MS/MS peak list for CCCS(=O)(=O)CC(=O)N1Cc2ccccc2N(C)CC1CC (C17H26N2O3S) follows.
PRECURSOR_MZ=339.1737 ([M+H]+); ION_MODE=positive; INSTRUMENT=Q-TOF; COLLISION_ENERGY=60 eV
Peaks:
+++ [> 30 %]: 84.0447 / 132.0816 / 144.0817 / 145.0883 / 158.0971
++ [5–30 %]: 91.0549 / 113.0844 / 117.0581 / 118.0656 / 120.0814 / 131.0737 / 159.0999
